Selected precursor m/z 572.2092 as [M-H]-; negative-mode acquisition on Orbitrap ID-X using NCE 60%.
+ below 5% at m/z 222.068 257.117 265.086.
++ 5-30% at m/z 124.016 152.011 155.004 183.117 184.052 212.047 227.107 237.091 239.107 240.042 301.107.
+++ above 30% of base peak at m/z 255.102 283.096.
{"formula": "C33H35NO6S", "name": "TW-37", "smiles": "CC(C)c1ccccc1Cc1cc(C(=O)Nc2ccc(S(=O)(=O)c3ccccc3C(C)(C)C)cc2)c(O)c(O)c1O"}
